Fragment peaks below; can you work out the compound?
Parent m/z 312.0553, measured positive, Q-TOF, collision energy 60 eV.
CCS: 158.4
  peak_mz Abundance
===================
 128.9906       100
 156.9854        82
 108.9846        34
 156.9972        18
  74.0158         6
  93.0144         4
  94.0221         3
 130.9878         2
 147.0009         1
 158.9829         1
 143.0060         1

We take [M+H]+, so the intact neutral weighs 312.0553 - 1.0073 = 311.0480 Da.
Of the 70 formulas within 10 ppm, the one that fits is C13H11ClFN3O3 (+2.3 ppm, RDBE 9).
What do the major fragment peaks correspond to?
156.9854 C7H3ClFO+, loss of C6H9N3O2
128.9906 C6H3ClF+, loss of C7H9N3O3
93.0144 C6H2F+, loss of C7H10ClN3O3
Cleaved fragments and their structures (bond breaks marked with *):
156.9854 *C(=O)c1c(F)cccc1Cl
128.9906 *c1c(F)cccc1Cl
93.0144 *c1cccc(F)c1*
Our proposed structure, C1C(c2ncon2)OCCN1C(=O)c1c(F)cccc1Cl, matches the formula C13H11ClFN3O3.
